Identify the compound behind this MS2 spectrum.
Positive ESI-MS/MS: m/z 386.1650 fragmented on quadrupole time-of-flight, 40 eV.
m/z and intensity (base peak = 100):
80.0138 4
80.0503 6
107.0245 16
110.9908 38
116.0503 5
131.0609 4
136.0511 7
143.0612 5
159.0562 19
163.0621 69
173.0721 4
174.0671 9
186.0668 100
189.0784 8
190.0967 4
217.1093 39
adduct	[M+H]+
neutral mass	385.1572
precursor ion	C19H24N5O2S+
fragments	217.1093 C11H13N4O+; 186.0668 C10H8N3O+; 174.0671 C9H8N3O+; 163.0621 C7H7N4O+; 110.9908 C5H3OS+
formula	C19H23N5O2S
smiles	CCCN(C(=O)c1cccs1)C1CCN(c2ncnc3onc(C)c23)CC1
name	N-(1-{3-methyl-[1,2]oxazolo[5,4-d]pyrimidin-4-yl}piperidin-4-yl)-N-propylthiophene-2-carboxamide
